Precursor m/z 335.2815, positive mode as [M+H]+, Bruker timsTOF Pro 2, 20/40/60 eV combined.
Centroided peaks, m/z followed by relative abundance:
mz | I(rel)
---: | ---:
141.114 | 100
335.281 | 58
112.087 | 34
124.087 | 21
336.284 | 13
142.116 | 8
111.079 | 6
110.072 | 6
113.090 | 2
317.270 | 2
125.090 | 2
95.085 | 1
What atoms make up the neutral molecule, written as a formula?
C19H34N4O
2D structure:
CCC(C)(C)C1CCC(CC(=O)NCC(C)c2nncn2C)CC1
